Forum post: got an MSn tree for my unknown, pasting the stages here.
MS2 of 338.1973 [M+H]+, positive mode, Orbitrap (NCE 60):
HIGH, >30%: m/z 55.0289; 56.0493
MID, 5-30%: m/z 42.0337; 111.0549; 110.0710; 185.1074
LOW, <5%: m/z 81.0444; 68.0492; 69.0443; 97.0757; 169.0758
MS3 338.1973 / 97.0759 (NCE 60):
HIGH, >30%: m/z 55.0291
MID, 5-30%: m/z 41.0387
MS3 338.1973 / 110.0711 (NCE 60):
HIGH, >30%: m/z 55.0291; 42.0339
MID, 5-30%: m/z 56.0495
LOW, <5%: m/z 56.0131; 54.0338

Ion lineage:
C19H24N5O+, minus C14H15N3O gives C5H9N2+
C19H24N5O+, minus C14H16N2O gives C5H8N3+
1. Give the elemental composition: C19H23N5O
2. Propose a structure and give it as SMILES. c1(C2CC2)nc2ccccc2n1C1CN(Cc2nc(C(C)C)no2)C1
